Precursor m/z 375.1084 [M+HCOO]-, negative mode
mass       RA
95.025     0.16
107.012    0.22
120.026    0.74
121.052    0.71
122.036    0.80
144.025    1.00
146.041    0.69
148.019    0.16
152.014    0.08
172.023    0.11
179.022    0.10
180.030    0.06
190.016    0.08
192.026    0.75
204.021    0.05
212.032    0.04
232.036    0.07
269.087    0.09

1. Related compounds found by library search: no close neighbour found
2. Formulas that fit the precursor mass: C14H14F4N4O (-0.5 ppm), C13H21F3O4S (-3.2 ppm), C16H15FN4O3 (-7.9 ppm); 67 CHNOPSFCl formulas within 10 ppm
3. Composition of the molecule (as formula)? C14H14F4N4O
4. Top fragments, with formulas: 146.041 C9H5FN-, 144.025 C9H3FN-, 122.036 C5H4N3O-, 121.052 C5H5N4-, 120.026 C7H3FN-
5. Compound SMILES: Cn1cc(NC(=O)NC(CC(F)(F)F)c2ccc(F)cc2)cn1
6. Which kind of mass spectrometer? Bruker timsTOF Pro 2
7. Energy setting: 40 eV
8. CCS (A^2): 249.0
